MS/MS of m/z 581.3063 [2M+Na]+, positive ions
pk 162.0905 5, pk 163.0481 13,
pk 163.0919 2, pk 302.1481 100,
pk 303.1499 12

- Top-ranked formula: C14H21N3O3
- Give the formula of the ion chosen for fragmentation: C28H42N6NaO6+
- Substructure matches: carboxylic acid, amide, piperidine, pyrazole
- Write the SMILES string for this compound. c1(C(=O)N2CCCCC2CCC(=O)O)cc(C)n(C)n1
- Name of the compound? 3-[1-(1,5-dimethyl-1H-pyrazole-3-carbonyl)piperidin-2-yl]propanoic acid
- Which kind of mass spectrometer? Bruker timsTOF Pro 2
- CE: 60 eV
- Collision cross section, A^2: 235.2
